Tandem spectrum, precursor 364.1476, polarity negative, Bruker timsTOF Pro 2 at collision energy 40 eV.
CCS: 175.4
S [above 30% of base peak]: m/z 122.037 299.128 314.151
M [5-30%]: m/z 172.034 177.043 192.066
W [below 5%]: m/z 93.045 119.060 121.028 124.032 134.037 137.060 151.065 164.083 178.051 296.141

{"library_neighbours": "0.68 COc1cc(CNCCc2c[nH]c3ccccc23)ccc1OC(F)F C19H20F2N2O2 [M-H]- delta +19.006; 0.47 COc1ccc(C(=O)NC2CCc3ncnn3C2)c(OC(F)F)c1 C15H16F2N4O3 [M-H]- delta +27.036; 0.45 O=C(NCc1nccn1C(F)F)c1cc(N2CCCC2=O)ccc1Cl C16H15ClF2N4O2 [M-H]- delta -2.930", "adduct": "[M-H]-", "neutral_mass": "365.1551", "formula": "C18H21F2N3O3", "rdbe": "9", "groups": "amide, methoxy, benzene ring, pyrazole", "smiles": "C1CCc2[nH]ncc2C1C(=O)NCCc1ccc(OC)c(OC(F)F)c1"}
